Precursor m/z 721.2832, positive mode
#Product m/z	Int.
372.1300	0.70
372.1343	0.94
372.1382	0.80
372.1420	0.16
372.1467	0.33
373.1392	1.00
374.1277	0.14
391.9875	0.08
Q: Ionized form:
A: [2M+Na]+
Q: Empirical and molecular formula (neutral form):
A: C17H23N3O3S
Q: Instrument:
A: Bruker timsTOF Pro 2
Q: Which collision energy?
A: stepped 20/40/60 eV
Q: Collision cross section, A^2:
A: 253.5
